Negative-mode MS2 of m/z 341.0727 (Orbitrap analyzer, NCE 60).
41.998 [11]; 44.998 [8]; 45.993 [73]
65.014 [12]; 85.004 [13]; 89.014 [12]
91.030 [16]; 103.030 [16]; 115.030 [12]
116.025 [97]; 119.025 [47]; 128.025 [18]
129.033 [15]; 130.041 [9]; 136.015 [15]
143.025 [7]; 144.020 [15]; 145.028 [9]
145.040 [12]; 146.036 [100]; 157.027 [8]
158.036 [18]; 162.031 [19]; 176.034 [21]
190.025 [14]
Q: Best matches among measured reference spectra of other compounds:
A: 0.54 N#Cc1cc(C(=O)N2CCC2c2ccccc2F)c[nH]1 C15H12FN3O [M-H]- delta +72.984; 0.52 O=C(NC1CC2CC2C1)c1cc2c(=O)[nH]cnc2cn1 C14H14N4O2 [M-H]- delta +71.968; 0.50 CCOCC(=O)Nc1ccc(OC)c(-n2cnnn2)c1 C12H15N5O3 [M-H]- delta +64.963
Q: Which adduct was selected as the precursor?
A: [M-H]-
Q: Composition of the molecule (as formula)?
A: C12H14N4O8
Q: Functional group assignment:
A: aldehyde; alcohol; aniline nitrogen; nitro; benzene ring
Q: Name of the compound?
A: 2-NBDG
Q: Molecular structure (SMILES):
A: O=CC(Nc1ccc([N+](=O)[O-])c2nonc12)C(O)C(O)C(O)CO
